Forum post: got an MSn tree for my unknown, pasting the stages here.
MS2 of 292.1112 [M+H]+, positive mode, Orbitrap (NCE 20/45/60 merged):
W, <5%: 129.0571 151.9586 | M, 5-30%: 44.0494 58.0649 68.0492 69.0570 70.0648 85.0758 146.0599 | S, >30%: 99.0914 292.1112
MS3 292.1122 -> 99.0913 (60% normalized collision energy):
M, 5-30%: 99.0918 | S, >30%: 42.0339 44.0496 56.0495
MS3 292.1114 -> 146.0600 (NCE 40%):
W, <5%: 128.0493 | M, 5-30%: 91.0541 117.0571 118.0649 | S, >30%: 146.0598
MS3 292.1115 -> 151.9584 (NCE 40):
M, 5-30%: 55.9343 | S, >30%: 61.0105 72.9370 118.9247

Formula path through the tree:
C14H18N3O2S+ -(C9H7NO2S)-> C5H11N2+
Molecular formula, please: C14H17N3O2S. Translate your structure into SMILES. O=S(=O)(c1cccc2cnccc12)N1CCCNCC1. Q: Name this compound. Fasudil.
